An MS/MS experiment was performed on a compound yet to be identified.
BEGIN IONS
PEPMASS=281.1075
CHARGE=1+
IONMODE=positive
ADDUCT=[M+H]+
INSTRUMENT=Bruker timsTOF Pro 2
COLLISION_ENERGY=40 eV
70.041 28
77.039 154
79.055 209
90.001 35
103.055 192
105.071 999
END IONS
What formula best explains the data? C12H16N4O2S
Which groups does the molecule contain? sulfonamide; benzene ring
Translate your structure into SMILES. CCc1ccccc1S(=O)(=O)NCCn1cnnc1
Substance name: 2-ethyl-N-[2-(4H-1,2,4-triazol-4-yl)ethyl]benzene-1-sulfonamide
